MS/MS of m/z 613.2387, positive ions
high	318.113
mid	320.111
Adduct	[2M+Na]+
Formula	C15H21NO3S
Precursor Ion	C30H42N2NaO6S2+
Fragments	318.113 C15H21NNaO3S+
Instrument	Bruker timsTOF Pro 2
Collision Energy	60 eV
Ccs	241.6
